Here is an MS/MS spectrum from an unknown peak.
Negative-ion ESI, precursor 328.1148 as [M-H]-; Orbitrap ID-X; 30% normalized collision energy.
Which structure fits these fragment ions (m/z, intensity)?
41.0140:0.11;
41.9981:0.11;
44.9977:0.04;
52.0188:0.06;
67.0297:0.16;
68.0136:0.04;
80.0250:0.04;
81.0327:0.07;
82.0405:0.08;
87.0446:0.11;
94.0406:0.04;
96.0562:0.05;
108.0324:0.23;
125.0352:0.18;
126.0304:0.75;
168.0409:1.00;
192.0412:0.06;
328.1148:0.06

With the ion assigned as [M-H]-, the free molecule has mass 328.1148 + 1.0073 = 329.1221.
Accurate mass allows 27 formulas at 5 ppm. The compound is C13H19N3O7 (-0.7 ppm, 6 rings plus double bonds).
Can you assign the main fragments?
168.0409 C6H6N3O3-, loss of C7H12O4
126.0304 C4H4N3O2-, loss of C9H14O5
125.0352 C5H5N2O2-, loss of C8H13NO5
108.0324 C5H4N2O-, loss of C8H14NO6
67.0297 C3H3N2-, loss of C10H15NO7
Fragment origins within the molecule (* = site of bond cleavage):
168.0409 *C(O)C(*)n1ccc(NO)nc1=O
126.0304 *n1ccc(NO)nc1=O
The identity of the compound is O(CC1OC(n2ccc(NO)nc2=O)C(O)C1O)C(=O)C(C)C, formula C13H19N3O7.
To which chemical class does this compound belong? Nucleosides, nucleotides, and analogues / Pyrimidine nucleosides
